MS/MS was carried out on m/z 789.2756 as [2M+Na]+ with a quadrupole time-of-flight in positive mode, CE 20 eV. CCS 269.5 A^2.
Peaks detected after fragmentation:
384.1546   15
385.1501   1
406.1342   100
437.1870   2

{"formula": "C21H19F2N3O2"}
